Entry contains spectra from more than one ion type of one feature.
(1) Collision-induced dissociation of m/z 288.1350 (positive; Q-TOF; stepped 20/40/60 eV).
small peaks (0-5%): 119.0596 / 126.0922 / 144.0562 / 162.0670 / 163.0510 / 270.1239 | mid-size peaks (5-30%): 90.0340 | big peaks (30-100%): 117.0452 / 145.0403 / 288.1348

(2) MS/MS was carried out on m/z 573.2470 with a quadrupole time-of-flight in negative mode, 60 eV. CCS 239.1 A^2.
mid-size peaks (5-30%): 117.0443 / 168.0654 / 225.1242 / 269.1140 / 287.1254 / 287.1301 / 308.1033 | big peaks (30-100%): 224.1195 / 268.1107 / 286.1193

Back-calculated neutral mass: 287.1277 from 288.1350 as [M+H]+, 287.1271 from 573.2470 as [2M-H]-.
Formula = C15H17N3O3
Fragments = from the [M+H]+ precursor, 145.0403 C8H5N2O+; 117.0452 C7H5N2+
Smiles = c1ccc2cc(C(=O)NC3CCC(C(=O)O)CC3)[nH]c2n1
